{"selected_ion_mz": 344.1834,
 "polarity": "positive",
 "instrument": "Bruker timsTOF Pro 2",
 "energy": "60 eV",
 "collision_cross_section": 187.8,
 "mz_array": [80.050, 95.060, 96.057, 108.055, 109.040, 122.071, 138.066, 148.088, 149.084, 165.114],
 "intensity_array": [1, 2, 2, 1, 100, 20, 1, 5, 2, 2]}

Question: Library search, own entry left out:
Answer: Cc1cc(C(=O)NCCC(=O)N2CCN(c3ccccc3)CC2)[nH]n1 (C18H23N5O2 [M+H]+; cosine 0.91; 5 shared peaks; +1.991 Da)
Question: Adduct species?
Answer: [M+H]+
Question: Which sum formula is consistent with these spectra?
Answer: C16H21N7O2
Question: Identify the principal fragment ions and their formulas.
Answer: 148.088 C8H10N3+; 122.071 C6H8N3+; 109.040 C5H5N2O+
Question: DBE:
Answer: 10
Question: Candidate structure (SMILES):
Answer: Cc1cc(C(=O)NCCC(=O)N2CCN(c3ncccn3)CC2)[nH]n1
